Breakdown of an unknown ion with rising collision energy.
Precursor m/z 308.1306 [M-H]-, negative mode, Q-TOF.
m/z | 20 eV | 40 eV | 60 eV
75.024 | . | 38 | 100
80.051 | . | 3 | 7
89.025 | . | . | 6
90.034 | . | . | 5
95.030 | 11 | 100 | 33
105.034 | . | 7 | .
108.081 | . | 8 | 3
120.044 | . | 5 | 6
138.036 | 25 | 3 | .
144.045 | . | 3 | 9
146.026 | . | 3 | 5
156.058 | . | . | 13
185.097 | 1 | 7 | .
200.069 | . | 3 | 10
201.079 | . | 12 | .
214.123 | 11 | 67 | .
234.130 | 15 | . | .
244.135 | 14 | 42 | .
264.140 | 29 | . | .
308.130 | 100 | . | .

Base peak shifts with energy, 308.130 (C16H19FNO4-) first, then 75.024 (C6H3-) at the top of the ramp.
Formula	C16H20FNO4
Smiles	CCCC1(CO)CCN(C(=O)c2ccc(C(=O)O)cc2F)C1
